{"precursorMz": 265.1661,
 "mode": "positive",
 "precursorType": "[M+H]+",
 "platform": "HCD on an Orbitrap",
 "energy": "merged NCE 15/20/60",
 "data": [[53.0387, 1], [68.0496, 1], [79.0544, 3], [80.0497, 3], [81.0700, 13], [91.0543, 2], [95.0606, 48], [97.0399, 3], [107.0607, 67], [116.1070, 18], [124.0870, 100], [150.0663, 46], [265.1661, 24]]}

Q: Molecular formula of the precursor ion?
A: C13H21N4O2+
Q: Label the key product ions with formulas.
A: 150.0663 C7H8N3O+, 124.0870 C6H10N3+, 116.1070 C6H14NO+, 107.0607 C6H7N2+, 97.0399 C4H5N2O+, 95.0606 C5H7N2+, 81.0700 C6H9+
Q: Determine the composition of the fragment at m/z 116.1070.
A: C6H14NO+
Q: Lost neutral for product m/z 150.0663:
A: C6H13NO
Q: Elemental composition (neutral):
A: C13H20N4O2
Q: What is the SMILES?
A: C(CNC(=O)NC1CCC(O)CC1)c1cnccn1
